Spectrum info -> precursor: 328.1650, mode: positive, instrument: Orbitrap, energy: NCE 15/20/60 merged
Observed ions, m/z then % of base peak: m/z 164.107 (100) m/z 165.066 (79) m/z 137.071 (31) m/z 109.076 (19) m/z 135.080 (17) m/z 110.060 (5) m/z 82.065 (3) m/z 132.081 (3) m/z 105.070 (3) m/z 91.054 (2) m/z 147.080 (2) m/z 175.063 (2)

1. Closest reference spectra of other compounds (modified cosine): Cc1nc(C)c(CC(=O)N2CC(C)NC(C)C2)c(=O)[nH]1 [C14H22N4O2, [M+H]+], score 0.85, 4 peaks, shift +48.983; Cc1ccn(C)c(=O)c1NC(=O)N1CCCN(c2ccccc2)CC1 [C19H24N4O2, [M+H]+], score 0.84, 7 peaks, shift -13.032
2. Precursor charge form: [M+H]+
3. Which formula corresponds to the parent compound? C18H21N3O3
4. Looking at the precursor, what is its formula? C18H22N3O3+
5. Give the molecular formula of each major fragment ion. 165.066 C8H9N2O2+, 164.107 C10H14NO+, 137.071 C7H9N2O+, 135.080 C9H11O+, 132.081 C9H10N+, 110.060 C6H8NO+, 109.076 C6H9N2+, 82.065 C5H8N+
6. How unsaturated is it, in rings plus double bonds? 10
7. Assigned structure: COc1cccc2c1CCN(C(=O)Nc1c(C)ccn(C)c1=O)C2
